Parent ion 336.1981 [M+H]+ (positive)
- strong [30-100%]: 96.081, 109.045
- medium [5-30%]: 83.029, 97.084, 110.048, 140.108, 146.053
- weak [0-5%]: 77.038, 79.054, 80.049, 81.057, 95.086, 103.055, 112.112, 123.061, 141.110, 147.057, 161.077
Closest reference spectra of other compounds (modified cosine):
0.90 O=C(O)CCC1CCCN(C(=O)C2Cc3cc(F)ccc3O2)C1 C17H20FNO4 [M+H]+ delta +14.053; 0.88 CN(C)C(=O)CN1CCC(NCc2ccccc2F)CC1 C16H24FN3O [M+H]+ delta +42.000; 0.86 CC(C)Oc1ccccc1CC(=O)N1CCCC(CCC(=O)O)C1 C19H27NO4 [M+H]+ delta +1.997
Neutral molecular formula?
C19H26FNO3
Top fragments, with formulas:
146.053 C10H7F+, 140.108 C8H14NO+, 109.045 C7H6F+, 96.081 C6H10N+, 81.057 C5H7N+
Q: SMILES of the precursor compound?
c1ccc(CC(C)CC(=O)N2CCCC(CCC(=O)O)C2)cc1F
Which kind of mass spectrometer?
Bruker timsTOF Pro 2
Collision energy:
60 eV
Collision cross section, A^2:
174.8
